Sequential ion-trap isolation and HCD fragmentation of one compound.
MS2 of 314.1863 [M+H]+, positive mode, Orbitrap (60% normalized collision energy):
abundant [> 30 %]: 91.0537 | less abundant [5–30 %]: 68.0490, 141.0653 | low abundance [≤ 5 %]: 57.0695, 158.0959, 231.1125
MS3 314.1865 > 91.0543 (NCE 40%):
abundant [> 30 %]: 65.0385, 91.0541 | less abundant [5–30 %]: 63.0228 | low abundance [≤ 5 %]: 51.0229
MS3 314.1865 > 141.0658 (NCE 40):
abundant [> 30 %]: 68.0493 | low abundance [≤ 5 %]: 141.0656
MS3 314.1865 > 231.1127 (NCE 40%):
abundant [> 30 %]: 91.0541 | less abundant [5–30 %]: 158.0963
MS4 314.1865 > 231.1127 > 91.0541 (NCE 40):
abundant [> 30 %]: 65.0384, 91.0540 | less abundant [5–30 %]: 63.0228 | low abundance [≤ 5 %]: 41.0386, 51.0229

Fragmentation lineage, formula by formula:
C18H24N3O2+ -(C11H17N3O2)-> C7H7+
C18H24N3O2+ -(C5H9N)-> C13H15N2O2+ -(C6H8N2O2)-> C7H7+
Formula: C18H23N3O2
Smiles: CC(C)(C)OC(=O)N1CC2CC1C(C#N)N2Cc1ccccc1
